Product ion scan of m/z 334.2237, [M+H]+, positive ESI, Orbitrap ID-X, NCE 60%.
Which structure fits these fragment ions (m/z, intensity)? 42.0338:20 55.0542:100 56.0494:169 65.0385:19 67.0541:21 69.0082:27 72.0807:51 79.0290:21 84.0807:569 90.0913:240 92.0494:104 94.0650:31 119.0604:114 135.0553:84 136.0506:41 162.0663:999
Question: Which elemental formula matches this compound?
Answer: C17H27N5O2
Question: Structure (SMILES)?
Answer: CN(CCCO)C1CCN(C(=O)Nc2ccc(C3CC3)nn2)CC1
